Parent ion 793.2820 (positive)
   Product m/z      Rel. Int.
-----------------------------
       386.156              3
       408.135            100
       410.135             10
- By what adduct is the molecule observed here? [2M+Na]+
- What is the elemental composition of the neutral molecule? C20H23N3O3S
- Assigned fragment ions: 408.135 C20H23N3NaO3S+
- Hydrogen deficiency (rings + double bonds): 11
- Instrument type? Bruker timsTOF Pro 2
- Which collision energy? 40 eV
- Collision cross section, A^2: 280.3
